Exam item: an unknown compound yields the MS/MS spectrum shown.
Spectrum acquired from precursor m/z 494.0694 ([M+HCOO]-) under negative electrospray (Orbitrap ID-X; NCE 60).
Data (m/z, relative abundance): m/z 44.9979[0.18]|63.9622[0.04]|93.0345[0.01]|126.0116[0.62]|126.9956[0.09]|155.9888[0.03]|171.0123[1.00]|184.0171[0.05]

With [M+HCOO]- as the ion type, we get M = 494.0694 - 44.9982 = 449.0712.
Within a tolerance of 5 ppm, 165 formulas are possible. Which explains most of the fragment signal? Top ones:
C21H16N5O3PS +0.1 ppm, 100%
C22H16ClN5O2S -0.3 ppm, 100%
C15H15F4N7OS2 -0.8 ppm, 100%
C21H20ClNO6S +2.7 ppm, 100%
Explained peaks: C21H20ClNO6S ties C21H16N5O3PS. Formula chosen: C21H20ClNO6S (+2.7 ppm, RDBE 12).
Annotated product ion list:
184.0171 C8H7ClNO2-, loss of C14H14O6S
171.0123 C7H7O3S-, loss of C15H14ClNO5
126.9956 C6H4ClO-, loss of C16H17NO7S
63.9622 O2S-, loss of C22H21ClNO6
Fragment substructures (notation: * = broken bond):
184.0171 *NC(=O)COc1ccc(Cl)cc1
171.0123 *S(=O)(=O)c1ccc(OC)cc1
126.9956 *Oc1ccc(Cl)cc1
Our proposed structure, COc1ccc(S(=O)(=O)C(CNC(=O)COc2ccc(Cl)cc2)c2ccco2)cc1, matches the formula C21H20ClNO6S.
